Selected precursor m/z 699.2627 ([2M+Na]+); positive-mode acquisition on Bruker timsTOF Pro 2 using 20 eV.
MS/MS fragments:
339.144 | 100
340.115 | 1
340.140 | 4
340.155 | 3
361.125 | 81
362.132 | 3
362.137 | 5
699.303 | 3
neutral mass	338.1354
formula	C16H17F3N4O
precursor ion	C32H34F6N8NaO2+
rdbe	9
